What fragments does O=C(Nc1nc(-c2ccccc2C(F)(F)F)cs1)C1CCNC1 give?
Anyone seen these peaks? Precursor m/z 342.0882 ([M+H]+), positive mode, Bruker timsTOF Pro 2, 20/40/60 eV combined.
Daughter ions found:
Dominant [above 30% of base peak]: 98.0608 [C5H8NO+],178.0125,205.0235 [C10H6FN2S+],225.0300,245.0363 [C10H8F3N2S+],342.0894 [C15H15F3N3OS+] | Intermediate [5-30%]: 70.0660 [C4H8N+],134.0406,183.0078,237.0298 [C11H7F2N2S+],251.0089 [C11H5F2N2OS+],257.0363 [C11H8F3N2S+]
